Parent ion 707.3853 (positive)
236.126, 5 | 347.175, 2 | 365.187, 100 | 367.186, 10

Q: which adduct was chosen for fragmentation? [2M+Na]+
Neutral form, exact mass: 342.1977
Molecular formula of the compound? C17H30N2O3S
Molecular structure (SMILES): C1(C)C(C)N(C(=O)C2CCCN(C(=O)C(C)CC)C2)CCS1=O
Compound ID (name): 2,3-dimethyl-4-[1-(2-methylbutanoyl)piperidine-3-carbonyl]-1lambda4-thiomorpholin-1-one
Instrument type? Bruker timsTOF Pro 2
Collision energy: 60 eV
Collision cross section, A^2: 253.3
